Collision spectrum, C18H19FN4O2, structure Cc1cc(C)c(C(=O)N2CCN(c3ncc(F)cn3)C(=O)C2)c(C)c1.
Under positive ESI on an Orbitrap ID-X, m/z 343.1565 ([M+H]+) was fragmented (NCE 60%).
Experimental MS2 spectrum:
# ProductMz;I(rel)
147.0800;100
140.0616;8
137.0957;6
119.0851;69
117.0696;3
91.0538;8
